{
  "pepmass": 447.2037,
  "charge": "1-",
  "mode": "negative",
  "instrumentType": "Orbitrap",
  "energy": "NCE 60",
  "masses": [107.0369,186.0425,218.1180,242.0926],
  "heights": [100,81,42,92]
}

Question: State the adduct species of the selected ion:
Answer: [M-H]-
Question: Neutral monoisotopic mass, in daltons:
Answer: 448.2111
Question: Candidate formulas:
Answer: C25H28N4O4 (-0.2 ppm), C19H37N4O2PS2 (+3.2 ppm), C25H31ClF2N2O (+3.7 ppm); 82 CHNOPSFCl formulas within 5 ppm
Question: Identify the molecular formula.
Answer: C25H28N4O4
Question: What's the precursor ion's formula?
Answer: C25H27N4O4-
Question: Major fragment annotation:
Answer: 242.0926 C13H12N3O2-, 218.1180 C13H16NO2-
Question: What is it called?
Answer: 1-[1-(4-METHOXYPHENYL)-6-OXO-1,6-DIHYDROPYRIDAZIN-3-YL]-N-[(3-METHOXYPHENYL)METHYL]PIPERIDINE-3-CARBOXAMIDE
Question: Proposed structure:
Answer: COc1ccc(-n2nc(N3CCCC(C(=O)NCc4cccc(OC)c4)C3)ccc2=O)cc1
